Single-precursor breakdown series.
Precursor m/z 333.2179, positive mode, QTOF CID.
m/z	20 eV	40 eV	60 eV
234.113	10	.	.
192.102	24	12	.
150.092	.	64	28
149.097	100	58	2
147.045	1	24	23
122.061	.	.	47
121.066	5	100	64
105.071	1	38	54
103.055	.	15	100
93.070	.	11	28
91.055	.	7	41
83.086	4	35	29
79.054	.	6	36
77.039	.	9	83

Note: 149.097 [C10H13O+] is the top peak at low CE, replaced by 103.055 [C8H7+] once the energy is high.
Adduct	[M+H]+
Fragments	192.102 C11H14NO2+; 150.092 C9H12NO+; 149.097 C10H13O+; 147.045 C9H7O2+; 121.066 C8H9O+; 105.071 C8H9+; 103.055 C8H7+; 93.070 C7H9+
Formula	C19H28N2O3
Smiles	CCOc1ccccc1C(CC(=O)NC1CCCCC1)NC(C)=O
